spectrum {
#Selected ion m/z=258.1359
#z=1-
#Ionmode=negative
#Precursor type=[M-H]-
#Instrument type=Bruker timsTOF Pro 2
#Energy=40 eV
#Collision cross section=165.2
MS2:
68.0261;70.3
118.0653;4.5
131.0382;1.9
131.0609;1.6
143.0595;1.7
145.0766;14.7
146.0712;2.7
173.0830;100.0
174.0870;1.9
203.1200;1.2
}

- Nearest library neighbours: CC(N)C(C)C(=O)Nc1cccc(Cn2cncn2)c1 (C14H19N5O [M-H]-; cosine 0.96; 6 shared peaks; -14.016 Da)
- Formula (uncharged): C13H17N5O
- Peak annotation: 173.0830 C9H9N4-, 145.0766 C9H9N2-, 118.0653 C8H8N-, 68.0261 C2H2N3-
- Can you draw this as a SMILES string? CC(CN)C(=O)Nc1cccc(Cn2cncn2)c1
